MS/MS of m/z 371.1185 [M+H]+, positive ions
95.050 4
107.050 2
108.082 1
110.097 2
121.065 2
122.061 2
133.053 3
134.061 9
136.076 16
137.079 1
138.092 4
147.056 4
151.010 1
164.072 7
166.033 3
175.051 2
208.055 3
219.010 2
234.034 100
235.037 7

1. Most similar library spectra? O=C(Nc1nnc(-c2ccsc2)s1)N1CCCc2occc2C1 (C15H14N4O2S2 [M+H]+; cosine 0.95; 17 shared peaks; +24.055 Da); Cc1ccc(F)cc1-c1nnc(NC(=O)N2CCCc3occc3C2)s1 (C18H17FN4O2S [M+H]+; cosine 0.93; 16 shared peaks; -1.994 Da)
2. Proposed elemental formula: C18H18N4O3S
3. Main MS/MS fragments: 164.072 C9H10NO2+; 147.056 C8H7N2O+; 136.076 C8H10NO+; 134.061 C8H8NO+; 95.050 C6H7O+
4. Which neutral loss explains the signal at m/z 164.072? C9H9N3OS
5. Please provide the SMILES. COc1ccc(-c2nnc(NC(=O)N3CCCc4occc4C3)s2)cc1
6. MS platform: Bruker timsTOF Pro 2
7. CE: 40 eV
8. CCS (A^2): 188.8
